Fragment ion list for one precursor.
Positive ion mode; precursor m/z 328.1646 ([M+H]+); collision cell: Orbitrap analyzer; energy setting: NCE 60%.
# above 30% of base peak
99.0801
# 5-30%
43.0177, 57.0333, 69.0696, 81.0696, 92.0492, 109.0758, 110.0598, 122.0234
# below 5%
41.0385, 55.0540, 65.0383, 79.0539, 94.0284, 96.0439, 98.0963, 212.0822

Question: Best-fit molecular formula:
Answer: C18H21N3O3
Question: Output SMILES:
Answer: Cc1cccc(NC(=O)c2ccc(OCC3CCOCC3)nc2)n1
